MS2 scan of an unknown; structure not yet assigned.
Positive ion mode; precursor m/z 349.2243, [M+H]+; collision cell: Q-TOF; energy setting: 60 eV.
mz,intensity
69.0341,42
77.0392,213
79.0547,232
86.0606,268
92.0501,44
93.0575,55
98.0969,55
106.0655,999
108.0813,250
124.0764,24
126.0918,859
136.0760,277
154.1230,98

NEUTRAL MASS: 348.2161
PRECURSOR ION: C18H29N4O3+
FRAGMENTS: 136.0760 C8H10NO+; 126.0918 C7H12NO+; 106.0655 C7H8N+
FORMULA: C18H28N4O3
RDBE: 7
GROUPS: lactam; methoxy; urea; pyridine
SMILES: CCC(CCNC(=O)NCc1ccc(C)nc1OC)N1CCCC1=O
NAME: 1-[(2-methoxy-6-methylpyridin-3-yl)methyl]-3-[3-(2-oxopyrrolidin-1-yl)pentyl]urea
